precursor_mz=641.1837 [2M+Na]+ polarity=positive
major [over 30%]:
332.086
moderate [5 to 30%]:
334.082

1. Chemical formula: C14H19N3OS2
2. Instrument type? Bruker timsTOF Pro 2
3. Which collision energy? stepped 20/40/60 eV
4. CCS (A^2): 242.9
